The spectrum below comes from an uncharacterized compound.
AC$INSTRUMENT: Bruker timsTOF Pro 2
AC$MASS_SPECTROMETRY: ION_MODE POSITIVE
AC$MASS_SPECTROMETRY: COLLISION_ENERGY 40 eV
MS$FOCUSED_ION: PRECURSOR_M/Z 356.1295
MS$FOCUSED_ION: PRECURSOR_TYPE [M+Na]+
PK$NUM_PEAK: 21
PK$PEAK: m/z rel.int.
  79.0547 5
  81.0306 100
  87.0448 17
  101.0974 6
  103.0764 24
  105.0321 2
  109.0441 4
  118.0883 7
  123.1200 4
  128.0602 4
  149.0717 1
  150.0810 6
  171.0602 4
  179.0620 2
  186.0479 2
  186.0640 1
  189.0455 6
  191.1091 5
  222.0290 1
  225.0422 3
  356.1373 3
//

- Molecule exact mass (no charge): 333.1399
- Identify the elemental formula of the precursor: C18H23NNaO3S+
- MS2 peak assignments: 81.0306 C3H6NaO+; 79.0547 C6H7+
- Fragment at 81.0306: C3H6NaO+
- For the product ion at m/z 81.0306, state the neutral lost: C15H17NO2S
- Formula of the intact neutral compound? C18H23NO3S
- In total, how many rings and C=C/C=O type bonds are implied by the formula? 8
- Substructure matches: alcohol; aniline nitrogen; sulfonamide; benzene ring
- What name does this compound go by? N-(2-hydroxybutyl)-2,5-dimethyl-N-phenylbenzene-1-sulfonamide
- 2D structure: CCC(O)CN(c1ccccc1)S(=O)(=O)c1cc(C)ccc1C
